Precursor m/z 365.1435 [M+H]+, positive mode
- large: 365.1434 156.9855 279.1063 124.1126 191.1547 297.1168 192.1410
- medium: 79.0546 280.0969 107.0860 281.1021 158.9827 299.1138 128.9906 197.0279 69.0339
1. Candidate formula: C19H22ClFN2O2
2. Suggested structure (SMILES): N(CC1CC2(CCC2)CN1C(=O)C1CC1)C(=O)c1ccc(F)c(Cl)c1
3. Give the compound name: 3-chloro-N-({6-cyclopropanecarbonyl-6-azaspiro[3.4]octan-7-yl}methyl)-4-fluorobenzamide
4. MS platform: Bruker timsTOF Pro 2
5. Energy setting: 20/40/60 eV combined
6. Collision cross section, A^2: 191.0
